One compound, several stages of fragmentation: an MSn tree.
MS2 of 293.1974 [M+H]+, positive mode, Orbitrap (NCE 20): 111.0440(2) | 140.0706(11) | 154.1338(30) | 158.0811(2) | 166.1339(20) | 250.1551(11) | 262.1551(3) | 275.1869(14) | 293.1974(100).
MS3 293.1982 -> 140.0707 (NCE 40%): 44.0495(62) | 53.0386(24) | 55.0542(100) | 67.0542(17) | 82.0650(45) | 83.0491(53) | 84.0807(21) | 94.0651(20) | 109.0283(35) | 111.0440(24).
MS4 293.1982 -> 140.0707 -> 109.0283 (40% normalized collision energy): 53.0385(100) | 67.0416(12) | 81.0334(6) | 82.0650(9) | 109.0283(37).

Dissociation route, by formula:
C15H25N4O2+ -(C8H15N3)-> C7H10NO2+ -(CH5N)-> C6H5O2+
Elemental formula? C15H24N4O2
Report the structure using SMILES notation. CC(C)CCn1ccc(NC(=O)C23CNCC2COC3)n1
